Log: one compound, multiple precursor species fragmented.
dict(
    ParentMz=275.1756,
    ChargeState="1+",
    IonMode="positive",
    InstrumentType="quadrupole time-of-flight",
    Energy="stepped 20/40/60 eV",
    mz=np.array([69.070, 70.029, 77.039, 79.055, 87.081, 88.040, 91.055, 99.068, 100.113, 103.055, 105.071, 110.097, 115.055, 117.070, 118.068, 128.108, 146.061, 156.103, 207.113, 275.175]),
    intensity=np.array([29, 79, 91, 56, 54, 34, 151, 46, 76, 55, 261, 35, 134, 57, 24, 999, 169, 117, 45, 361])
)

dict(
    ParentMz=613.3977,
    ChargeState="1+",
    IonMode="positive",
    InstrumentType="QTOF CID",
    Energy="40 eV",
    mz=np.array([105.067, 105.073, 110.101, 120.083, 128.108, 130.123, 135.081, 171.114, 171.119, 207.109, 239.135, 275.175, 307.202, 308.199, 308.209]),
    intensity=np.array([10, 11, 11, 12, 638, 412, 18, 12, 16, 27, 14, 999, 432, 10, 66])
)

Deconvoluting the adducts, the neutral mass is 306.1945 from 275.1756 as [M+H-CH3OH]+, 306.1952 from 613.3977 as [2M+H]+.
{"formula": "C17H26N2O3", "fragments": "from the [2M+H]+ precursor, 307.202 C17H27N2O3+; 275.175 C16H23N2O2+; 130.123 C7H16NO+; 128.108 C7H14NO+", "smiles": "N1(C(=O)NCc2cccc(COC)c2)CCOC(C)(CC)C1"}
